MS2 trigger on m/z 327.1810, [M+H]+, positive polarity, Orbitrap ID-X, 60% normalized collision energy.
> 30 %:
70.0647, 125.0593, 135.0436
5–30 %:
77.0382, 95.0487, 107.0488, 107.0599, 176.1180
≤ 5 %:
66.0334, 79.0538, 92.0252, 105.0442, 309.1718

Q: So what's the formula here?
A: C18H22N4O2
Q: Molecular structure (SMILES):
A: C(NC(=O)c1cccc(OC)c1)c1nc(C)cc(N2CCCC2)n1
